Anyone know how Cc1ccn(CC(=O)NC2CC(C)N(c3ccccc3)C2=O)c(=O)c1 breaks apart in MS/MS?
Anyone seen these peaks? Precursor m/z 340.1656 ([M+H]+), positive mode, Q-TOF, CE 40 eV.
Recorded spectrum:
92.0497 8 C6H6N+
94.0652 46 C6H8N+
122.0603 100 C7H8NO+
150.0553 65 C8H8NO2+
Ion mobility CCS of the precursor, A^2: 177.4
